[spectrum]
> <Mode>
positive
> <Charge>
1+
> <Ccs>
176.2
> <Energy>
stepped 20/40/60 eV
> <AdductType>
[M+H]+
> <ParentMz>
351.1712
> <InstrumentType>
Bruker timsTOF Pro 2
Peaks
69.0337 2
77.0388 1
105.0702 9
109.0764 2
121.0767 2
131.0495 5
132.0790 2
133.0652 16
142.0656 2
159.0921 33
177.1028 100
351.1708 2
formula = C21H22N2O3
groups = amide, lactam, benzene ring
smiles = O=C(CC1CCOc2ccccc21)Nc1ccccc1N1CCCC1=O
